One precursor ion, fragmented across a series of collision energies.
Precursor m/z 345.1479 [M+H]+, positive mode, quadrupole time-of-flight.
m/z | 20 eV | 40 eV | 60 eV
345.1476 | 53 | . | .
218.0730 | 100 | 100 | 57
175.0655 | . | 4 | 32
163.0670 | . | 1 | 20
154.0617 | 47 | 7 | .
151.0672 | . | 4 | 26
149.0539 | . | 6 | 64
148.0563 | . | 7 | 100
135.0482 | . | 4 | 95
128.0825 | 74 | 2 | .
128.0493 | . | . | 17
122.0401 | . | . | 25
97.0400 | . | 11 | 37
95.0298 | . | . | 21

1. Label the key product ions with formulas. 218.0730 C11H9FN3O+, 175.0655 C10H8FN2+, 163.0670 C9H8FN2+, 154.0617 C6H8N3O2+, 128.0825 C5H10N3O+, 97.0400 C4H5N2O+, 95.0298 C6H4F+
2. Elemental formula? C16H17FN6O2
3. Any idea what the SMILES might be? Cc1nc(CN(C)C(=O)Nc2cc(C)n(-c3cccc(F)c3)n2)no1
